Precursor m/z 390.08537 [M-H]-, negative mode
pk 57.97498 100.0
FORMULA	C20H17N5S2
SMILES	S=c1nc2[nH]c(N(Cc3ccccc3)Cc3ccccc3)ncc-2c(=S)[nH]1
INSTRUMENT	Orbitrap ID-X
COLLISION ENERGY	NCE 45
